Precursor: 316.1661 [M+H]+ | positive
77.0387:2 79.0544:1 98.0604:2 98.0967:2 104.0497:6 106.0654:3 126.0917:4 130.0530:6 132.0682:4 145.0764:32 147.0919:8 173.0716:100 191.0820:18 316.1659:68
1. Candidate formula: C17H21N3O3
2. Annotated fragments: 191.0820 C10H11N2O2+; 173.0716 C10H9N2O+; 147.0919 C9H11N2+; 145.0764 C9H9N2+; 130.0530 C8H6N2+
3. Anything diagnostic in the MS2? 77.0387 = phenyl
4. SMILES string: n1(C)c(C)nc2cc(C(=O)OCC3CC(=O)N(CC)C3)ccc21
5. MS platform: Bruker timsTOF Pro 2
6. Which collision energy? 20/40/60 eV combined
7. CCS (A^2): 175.8
